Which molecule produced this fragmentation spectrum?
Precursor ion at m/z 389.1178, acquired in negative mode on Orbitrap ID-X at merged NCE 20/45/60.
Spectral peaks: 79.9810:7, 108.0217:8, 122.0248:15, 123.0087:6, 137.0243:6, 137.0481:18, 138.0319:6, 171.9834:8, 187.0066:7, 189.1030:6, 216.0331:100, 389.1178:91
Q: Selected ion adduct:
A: [M-H]-
Q: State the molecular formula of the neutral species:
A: C19H22N2O5S
Q: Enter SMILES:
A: COc1ccc(OC)c(S(=O)(=O)NCC2CC(=O)N(c3ccccc3)C2)c1
